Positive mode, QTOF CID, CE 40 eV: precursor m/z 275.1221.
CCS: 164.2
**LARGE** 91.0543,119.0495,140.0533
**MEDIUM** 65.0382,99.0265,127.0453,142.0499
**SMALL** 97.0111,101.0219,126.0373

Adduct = [M+H]+
Candidate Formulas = C13H23O2PS (-3.0 ppm), C15H18N2OS (+3.1 ppm), C9H20F2N2O3S (-5.3 ppm), C17H16F2O (-7.7 ppm); 26 CHNOPSFCl formulas within 10 ppm
Formula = C15H18N2OS
Smiles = Cc1ccc(C(=O)NCCc2sc(C)nc2C)cc1
